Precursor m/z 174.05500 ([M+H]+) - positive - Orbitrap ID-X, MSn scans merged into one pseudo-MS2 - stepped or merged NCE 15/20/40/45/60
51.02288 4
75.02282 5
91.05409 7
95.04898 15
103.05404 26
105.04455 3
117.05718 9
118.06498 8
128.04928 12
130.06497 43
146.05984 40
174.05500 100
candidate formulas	C10H7NO2 (+0.3 ppm)
formula	C10H7NO2
fragments	146.05984 C9H8NO+, 130.06497 C9H8N+, 128.04928 C9H6N+
smiles	O=C(O)c1cncc2ccccc12
name	Isoquinoline-4-carboxylic acid
